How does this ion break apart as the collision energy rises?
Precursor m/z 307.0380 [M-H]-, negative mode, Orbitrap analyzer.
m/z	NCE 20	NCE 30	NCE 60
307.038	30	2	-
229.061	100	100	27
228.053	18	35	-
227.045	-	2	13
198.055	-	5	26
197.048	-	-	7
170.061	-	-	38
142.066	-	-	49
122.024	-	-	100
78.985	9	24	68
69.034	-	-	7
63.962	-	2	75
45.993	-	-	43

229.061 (C12H9N2O3-) is most intense at low collision energy but is overtaken by 122.024 (C6H4NO2-) at high collision energy.
1. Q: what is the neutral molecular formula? C13H12N2O5S
2. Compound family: Benzenoids > Benzene and substituted derivatives > Diphenylethers
3. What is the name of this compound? nimesulide
4. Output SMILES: CS(=O)(=O)Nc1ccc([N+](=O)[O-])cc1Oc1ccccc1
